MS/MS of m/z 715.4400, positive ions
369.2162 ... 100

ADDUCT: [2M+Na]+
FORMULA: C20H30N2O3
INSTRUMENT: Bruker timsTOF Pro 2
COLLISION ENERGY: 40 eV
CCS: 275.4
